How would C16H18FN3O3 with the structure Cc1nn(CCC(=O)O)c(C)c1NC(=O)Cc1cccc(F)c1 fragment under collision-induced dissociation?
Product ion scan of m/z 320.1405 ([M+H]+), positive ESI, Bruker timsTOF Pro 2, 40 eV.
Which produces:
83.0610 4
95.0611 23
109.0453 21 C7H6F+
112.0876 12 C5H10N3+
124.0876 7
138.0660 4 C6H8N3O+
217.0777 4 C12H10FN2O+
230.1095 4 C13H13FN3+
232.1007 6
233.1081 3
248.1197 100 C13H15FN3O+
260.1201 14 C14H15FN3O+
Collision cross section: 178.2
